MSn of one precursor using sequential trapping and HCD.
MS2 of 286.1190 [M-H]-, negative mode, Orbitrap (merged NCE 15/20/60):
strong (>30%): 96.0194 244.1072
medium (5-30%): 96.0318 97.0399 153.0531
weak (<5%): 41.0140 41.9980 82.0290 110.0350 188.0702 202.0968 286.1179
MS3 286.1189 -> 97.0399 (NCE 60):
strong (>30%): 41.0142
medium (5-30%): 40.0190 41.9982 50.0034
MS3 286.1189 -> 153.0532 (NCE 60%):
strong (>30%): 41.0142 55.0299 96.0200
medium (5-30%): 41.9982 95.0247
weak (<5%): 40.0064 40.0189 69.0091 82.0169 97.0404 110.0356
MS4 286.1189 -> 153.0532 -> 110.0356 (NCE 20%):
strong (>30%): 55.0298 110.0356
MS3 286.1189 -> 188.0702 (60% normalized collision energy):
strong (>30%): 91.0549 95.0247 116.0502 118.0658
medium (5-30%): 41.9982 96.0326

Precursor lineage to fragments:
C15H16N3O3- -(C11H11NO2)-> C4H5N2O-
C15H16N3O3- -(C9H9O)-> C6H7N3O2- -(C2H3O)-> C4H4N3O-
C15H16N3O3- -(C4H6N2O)-> C11H10NO2-
{"formula": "C15H17N3O3", "smiles": "CC(=O)NC(Cc1ccccc1)C(=O)Nc1cc(C)on1"}
